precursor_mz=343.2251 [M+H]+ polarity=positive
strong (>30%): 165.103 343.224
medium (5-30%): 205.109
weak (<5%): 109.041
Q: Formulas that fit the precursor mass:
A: C17H30F4O2 (-1.1 ppm), C18H26N6O (+3.0 ppm), C18H34N2S2 (+4.3 ppm), C17H33F3OS (-7.6 ppm); 25 CHNOPSFCl formulas within 10 ppm
Q: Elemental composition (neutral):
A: C18H26N6O
Q: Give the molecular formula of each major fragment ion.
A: 205.109 C10H13N4O+, 165.103 C9H13N2O+
Q: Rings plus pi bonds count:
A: 9
Q: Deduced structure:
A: CCCCn1ncc(C(=O)N2CCCC(c3ccnc(N)n3)C2)c1C
Q: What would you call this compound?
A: 4-[1-(1-butyl-5-methyl-1H-pyrazole-4-carbonyl)piperidin-3-yl]pyrimidin-2-amine
Q: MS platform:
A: Bruker timsTOF Pro 2
Q: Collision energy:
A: 20 eV
Q: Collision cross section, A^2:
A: 185.1
